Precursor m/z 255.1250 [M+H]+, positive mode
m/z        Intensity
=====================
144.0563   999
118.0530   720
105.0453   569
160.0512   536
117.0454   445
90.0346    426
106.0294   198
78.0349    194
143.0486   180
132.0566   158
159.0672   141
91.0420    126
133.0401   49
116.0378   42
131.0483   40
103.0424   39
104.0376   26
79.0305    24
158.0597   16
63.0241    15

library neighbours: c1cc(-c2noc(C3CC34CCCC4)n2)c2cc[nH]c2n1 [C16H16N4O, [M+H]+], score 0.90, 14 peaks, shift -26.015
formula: C14H14N4O
groups: benzene ring; imidazole
smiles: c1nc2cc(-c3noc(C4CCCC4)n3)ccc2[nH]1
name: 5-(5-cyclopentyl-1,2,4-oxadiazol-3-yl)-1H-1,3-benzodiazole
instrument: Bruker timsTOF Pro 2
collision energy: 60 eV
